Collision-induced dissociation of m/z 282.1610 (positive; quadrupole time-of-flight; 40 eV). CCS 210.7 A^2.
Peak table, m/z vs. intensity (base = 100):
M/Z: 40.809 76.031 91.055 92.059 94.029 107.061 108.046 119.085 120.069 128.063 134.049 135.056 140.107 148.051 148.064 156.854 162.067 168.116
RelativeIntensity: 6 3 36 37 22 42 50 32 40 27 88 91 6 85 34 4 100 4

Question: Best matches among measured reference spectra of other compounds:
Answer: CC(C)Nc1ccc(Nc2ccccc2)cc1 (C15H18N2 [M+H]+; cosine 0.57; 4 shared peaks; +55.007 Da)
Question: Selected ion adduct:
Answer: [M+H]+
Question: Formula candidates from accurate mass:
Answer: C9H21ClFN7 (+2.2 ppm), C17H19N3O (+3.2 ppm), C11H21F2N3O3 (-4.9 ppm), C12H19F4N3 (+7.9 ppm), C10H16FN9 (+8.7 ppm); 14 CHNOPSFCl formulas within 10 ppm
Question: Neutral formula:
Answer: C17H19N3O
Question: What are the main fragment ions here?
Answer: 162.067 C8H8N3O+; 148.064 C8H8N2O+; 148.051 C7H6N3O+; 135.056 C7H7N2O+; 134.049 C7H6N2O+; 120.069 C7H8N2+; 119.085 C9H11+; 107.061 C6H7N2+
Question: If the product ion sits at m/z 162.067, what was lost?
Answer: C9H12
Question: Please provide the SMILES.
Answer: Cc1noc2ncc(CNC(C)(C)c3ccccc3)cc12
